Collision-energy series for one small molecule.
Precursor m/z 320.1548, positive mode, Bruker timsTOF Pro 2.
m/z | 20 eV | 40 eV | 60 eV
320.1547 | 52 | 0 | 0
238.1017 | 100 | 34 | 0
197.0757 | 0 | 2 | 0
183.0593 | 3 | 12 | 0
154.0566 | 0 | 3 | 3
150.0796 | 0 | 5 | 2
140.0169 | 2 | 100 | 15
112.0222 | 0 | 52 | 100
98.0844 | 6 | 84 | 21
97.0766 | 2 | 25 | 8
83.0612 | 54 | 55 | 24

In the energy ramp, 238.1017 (C11H16N3OS+) starts as the base peak and 112.0222 (C5H6NS+) ends as it.
Identify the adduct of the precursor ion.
[M+H]+
What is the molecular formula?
C15H21N5OS
SMILES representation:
CCc1ncc(C(=O)N2CCN(C)C(c3nccn3C)C2)s1
